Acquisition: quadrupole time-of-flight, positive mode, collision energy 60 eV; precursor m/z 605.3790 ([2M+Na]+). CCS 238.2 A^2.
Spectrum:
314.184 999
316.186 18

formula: C16H25N3O2
fragments: 314.184 C16H25N3NaO2+
